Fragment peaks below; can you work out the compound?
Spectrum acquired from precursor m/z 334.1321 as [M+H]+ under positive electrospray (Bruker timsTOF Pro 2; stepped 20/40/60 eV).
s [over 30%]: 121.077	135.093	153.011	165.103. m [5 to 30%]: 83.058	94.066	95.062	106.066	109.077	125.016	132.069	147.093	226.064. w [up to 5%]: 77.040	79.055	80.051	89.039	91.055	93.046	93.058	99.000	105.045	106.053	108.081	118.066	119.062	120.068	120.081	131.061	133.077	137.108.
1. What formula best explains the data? C17H20ClN3O2
2. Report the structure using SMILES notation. Cc1ccc(C(=O)NC2CCOC(c3cnn(C)c3)C2)c(Cl)c1
3. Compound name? 2-chloro-4-methyl-N-[2-(1-methyl-1H-pyrazol-4-yl)oxan-4-yl]benzamide
